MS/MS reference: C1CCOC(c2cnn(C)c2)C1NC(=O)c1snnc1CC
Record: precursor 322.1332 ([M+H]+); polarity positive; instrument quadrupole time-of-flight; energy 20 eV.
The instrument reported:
s, > 30 %: m/z 165.1031 [C9H13N2O+]
m, 5–30 %: m/z 83.0610 [C4H7N2+]; 95.0611 [C5H7N2+]; 113.0066; 156.0485; 167.0536; 184.0794; 208.1085 [C10H14N3O2+]; 212.0743; 233.1532; 276.1169; 294.1271
CCS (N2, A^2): 178.3
